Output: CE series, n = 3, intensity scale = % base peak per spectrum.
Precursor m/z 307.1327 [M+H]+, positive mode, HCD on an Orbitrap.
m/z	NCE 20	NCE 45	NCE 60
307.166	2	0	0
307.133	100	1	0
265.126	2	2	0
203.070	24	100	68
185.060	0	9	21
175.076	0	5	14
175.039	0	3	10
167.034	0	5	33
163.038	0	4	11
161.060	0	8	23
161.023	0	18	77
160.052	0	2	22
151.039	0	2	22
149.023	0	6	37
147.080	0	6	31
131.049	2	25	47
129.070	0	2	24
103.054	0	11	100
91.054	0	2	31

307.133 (C20H19O3+) dominates at low energy and 103.054 (C8H7+) at high energy.
Q: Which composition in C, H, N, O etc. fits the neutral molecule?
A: C20H18O3
Q: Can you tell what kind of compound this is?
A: Chalcones and dihydrochalcones
Q: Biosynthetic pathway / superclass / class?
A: Shikimates and Phenylpropanoids; Flavonoids
Q: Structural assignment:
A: c1cc2c(c(O)c1C(=O)C=Cc1ccccc1)C=CC(C)(C)O2
Q: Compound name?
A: lonchocarpin
